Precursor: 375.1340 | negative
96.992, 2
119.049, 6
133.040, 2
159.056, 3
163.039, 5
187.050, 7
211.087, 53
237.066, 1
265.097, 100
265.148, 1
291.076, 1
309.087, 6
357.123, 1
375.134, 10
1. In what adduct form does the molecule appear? [M-H]-
2. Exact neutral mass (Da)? 376.1423
3. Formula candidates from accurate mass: C22H20N2O4 (-2.7 ppm), C15H25F4O4P (-3.7 ppm), C15H20N8O2S (-4.6 ppm); 56 CHNOPSFCl formulas within 5 ppm
4. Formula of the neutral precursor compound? C22H20N2O4
5. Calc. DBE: 14
6. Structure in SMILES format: O=C(Nc1cccc(NC(=O)C2C3CC4OC(=O)C2C4C3)c1)c1ccccc1
7. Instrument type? Orbitrap ID-X
8. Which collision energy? NCE 45
